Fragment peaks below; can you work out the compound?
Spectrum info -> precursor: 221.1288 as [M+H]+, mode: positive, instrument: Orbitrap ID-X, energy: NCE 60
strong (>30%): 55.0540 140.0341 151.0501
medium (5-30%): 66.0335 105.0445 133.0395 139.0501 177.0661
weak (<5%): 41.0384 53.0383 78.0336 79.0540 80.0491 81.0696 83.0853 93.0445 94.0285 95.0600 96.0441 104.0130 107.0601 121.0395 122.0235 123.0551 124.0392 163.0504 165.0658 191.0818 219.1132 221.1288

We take [M+H]+, so the intact neutral weighs 221.1288 - 1.0073 = 220.1215 Da.
2 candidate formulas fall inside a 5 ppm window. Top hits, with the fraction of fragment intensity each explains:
C12H16N2O2 +1.6 ppm, 89%
C9H17FN2O3 -3.6 ppm, 35%
The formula C12H16N2O2 best accounts for the observed fragments, at +1.6 ppm and RDBE 6.
Breaking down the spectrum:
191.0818 C10H11N2O2+, loss of C2H6
177.0661 C9H9N2O2+, loss of C3H8
151.0501 C7H7N2O2+, loss of C5H10
139.0501 C6H7N2O2+, loss of C6H10
133.0395 C7H5N2O+, loss of C5H12O
124.0392 C6H6NO2+, loss of C6H11N
105.0445 C6H5N2+, loss of C6H12O2
96.0441 C5H6NO+, loss of C7H11NO
55.0540 C4H7+, loss of C8H10N2O2
Annotation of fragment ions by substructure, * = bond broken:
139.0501 *N(*)c1cc(C(=O)O)ccn1
124.0392 *c1cc(C(=O)O)ccn1
Verdict: CC1CCCN(c2cc(C(=O)O)ccn2)C1 (formula C12H16N2O2).
